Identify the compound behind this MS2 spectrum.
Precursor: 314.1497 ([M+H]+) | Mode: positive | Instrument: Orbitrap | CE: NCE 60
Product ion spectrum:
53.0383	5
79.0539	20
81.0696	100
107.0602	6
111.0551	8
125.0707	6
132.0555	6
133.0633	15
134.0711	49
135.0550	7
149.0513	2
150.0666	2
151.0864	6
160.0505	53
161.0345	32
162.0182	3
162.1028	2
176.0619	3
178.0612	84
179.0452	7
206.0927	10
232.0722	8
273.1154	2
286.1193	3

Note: [M+H]+ assumed; M = 314.1497 - 1.0073 = 313.1424 Da.
Searched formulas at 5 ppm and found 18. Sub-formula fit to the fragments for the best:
C17H19N3O3 -0.7 ppm, 99%
C11H20N7O2P +2.6 ppm, 95%
C10H19N9OS -2.9 ppm, 98%
The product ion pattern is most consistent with C17H19N3O3 (mass error -0.7 ppm, RDBE 10).
The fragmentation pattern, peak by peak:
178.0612 C8H8N3O2+, loss of C9H12O
161.0345 C8H5N2O2+, loss of C9H15NO
160.0505 C8H6N3O+, loss of C9H14O2
134.0711 C7H8N3+, loss of C10H12O3
133.0633 C7H7N3+, loss of C10H13O3
81.0696 C6H9+, loss of C11H11N3O3
79.0539 C6H7+, loss of C11H13N3O3
Best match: CCOC(=O)c1cnn2ccc(NC(=O)C3CC=CCC3)cc12 [C17H19N3O3]
